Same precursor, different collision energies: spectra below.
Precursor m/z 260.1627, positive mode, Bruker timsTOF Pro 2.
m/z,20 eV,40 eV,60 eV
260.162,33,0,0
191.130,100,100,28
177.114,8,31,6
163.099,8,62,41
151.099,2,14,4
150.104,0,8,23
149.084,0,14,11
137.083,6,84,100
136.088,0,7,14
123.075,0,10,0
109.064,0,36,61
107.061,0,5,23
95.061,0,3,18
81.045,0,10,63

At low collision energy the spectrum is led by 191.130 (C10H15N4+); at high energy, 137.083 (C6H9N4+) takes over.
{"adduct": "[M+H]+", "fragments": "191.130 C10H15N4+; 177.114 C9H13N4+; 163.099 C8H11N4+; 151.099 C7H11N4+; 150.104 C8H12N3+; 149.084 C7H9N4+; 137.083 C6H9N4+; 136.088 C7H10N3+", "formula": "C12H17N7", "smiles": "CNc1cc(N2CCCC(n3ccnn3)C2)ncn1"}
